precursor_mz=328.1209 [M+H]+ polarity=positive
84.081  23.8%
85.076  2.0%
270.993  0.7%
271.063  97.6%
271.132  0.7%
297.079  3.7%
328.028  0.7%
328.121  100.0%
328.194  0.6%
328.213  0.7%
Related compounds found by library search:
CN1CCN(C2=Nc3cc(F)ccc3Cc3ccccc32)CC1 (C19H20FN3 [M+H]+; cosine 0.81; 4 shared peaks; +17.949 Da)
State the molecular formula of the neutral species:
C18H18ClN3O
Annotate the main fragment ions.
297.079 C17H14ClN2O+, 271.063 C15H12ClN2O+, 84.081 C5H10N+
Losses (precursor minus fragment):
CH5N (methylamine) to 297.079
Unsaturation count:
11
Assigned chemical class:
Organoheterocyclic compounds > Benzoxazepines > Dibenzoxazepines
Which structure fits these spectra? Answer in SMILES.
CN1CCN(C2=Nc3ccccc3Oc3ccc(Cl)cc32)CC1
Record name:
loxapine
Instrument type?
Orbitrap ID-X
CE:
NCE 20%
